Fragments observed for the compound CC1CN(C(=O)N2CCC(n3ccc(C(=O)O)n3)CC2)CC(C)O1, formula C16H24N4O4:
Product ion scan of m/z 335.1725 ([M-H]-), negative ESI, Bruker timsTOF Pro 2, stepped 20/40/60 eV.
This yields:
big peaks (> 30 %): 150.103 [C8H12N3-],291.183 [C15H23N4O2-]
mid-size peaks (5–30 %): 93.045 [C5H5N2-],119.060 [C7H7N2-],335.172 [C16H23N4O4-]
